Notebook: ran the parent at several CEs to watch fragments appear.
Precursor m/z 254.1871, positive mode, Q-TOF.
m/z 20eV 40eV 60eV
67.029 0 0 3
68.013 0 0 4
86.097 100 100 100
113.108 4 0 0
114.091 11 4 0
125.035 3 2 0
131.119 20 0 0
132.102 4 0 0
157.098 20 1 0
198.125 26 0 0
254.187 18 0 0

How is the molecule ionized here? [M+H]+
Give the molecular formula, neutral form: C13H23N3O2
Can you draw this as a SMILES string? CCN(CC)CC(=O)Nc1cc(C(C)(C)C)no1
Title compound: N-(3-tert-butyl-1,2-oxazol-5-yl)-2-(diethylamino)acetamide
